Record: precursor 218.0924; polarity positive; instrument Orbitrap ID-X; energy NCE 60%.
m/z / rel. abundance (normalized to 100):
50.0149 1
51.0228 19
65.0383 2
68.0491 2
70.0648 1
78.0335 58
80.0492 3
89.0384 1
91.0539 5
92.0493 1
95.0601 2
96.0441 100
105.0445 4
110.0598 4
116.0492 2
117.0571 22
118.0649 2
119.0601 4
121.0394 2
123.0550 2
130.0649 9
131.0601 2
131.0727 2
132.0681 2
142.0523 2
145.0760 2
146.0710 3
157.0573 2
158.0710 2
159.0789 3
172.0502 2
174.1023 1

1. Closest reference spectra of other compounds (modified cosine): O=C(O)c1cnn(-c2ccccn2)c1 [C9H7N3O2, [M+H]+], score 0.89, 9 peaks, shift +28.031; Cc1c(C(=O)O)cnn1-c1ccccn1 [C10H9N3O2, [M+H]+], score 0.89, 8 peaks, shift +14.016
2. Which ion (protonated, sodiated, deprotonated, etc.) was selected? [M+H]+
3. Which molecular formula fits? C11H11N3O2
4. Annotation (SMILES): CCc1c(C(=O)O)cnn1-c1ccccn1
